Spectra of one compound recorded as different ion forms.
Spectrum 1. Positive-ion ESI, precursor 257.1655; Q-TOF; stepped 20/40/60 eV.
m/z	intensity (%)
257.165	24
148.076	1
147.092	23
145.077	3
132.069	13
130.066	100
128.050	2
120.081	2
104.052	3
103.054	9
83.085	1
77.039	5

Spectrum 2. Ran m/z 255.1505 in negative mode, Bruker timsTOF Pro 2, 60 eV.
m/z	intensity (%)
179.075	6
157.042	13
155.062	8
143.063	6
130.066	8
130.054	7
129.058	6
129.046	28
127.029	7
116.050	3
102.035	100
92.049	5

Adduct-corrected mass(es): 256.1582 from 257.1655 as [M+H]+; 256.1578 from 255.1505 as [M-H]-.
Suggest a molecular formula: C16H20N2O
Label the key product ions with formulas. from the [M+H]+ precursor, 147.092 C9H11N2+; 132.069 C8H8N2+; 130.066 C9H8N+; 77.039 C6H5+
Please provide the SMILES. Cc1[nH]c2ccccc2c1NC(=O)CCC1(C)CC1
